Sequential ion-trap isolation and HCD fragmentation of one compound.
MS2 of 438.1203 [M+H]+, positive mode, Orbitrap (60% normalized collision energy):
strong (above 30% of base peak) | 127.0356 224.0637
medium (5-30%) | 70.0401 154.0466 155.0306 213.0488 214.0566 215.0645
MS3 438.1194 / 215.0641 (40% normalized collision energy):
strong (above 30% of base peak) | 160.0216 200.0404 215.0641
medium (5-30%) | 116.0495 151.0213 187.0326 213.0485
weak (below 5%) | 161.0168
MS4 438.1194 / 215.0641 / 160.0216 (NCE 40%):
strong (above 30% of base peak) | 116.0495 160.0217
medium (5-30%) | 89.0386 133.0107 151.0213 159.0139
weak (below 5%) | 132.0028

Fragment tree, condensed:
C22H18F2N5OS+, minus C10H7F2N3O gives C12H11N2S+, minus C3H5N gives C9H6NS+
- What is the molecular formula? C22H17F2N5OS
- Name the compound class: Benzenoids > Benzene and substituted derivatives > Phenylpropanes
- What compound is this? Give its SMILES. CC(c1nc(-c2ccc(C#N)cc2)cs1)C(O)(Cn1cncn1)c1ccc(F)cc1F
- What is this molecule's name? Ravuconazole
